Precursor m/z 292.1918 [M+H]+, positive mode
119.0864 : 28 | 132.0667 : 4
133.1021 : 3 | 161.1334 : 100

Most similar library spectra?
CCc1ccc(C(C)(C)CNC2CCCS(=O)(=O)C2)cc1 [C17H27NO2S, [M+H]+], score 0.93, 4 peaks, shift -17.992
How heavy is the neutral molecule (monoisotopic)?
291.1834
What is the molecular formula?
C17H25NO3
Determine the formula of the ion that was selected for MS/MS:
C17H26NO3+
Translate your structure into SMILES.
CCc1ccc(C(NC(=O)C2COCCO2)C(C)C)cc1
MS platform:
Bruker timsTOF Pro 2
Energy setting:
20 eV
CCS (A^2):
253.0
